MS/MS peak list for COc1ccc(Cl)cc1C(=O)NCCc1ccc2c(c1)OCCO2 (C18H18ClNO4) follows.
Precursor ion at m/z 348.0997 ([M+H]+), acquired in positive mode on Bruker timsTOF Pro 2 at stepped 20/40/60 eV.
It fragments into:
>30%: 169.006 [C8H6ClO2+]
5-30%: 91.055 [C7H7+] / 111.000 [C6H4Cl+] / 125.988 [C6H3ClO+] / 163.076 [C10H11O2+] / 348.100 [C18H19ClNO4+]
<5%: 119.050 [C8H7O+] / 153.982 [C7H3ClO2+]
